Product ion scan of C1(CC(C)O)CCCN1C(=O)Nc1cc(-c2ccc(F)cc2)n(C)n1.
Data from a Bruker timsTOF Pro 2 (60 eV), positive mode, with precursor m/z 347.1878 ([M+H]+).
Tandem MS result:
mz;RA
70.066;0.22
112.112;0.17
135.049;0.54
148.056;0.49
149.054;0.36
150.035;0.17
150.072;0.15
160.044;0.14
163.067;0.24
175.065;0.30
203.050;0.36
218.073;1.00
CCS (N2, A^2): 184.3
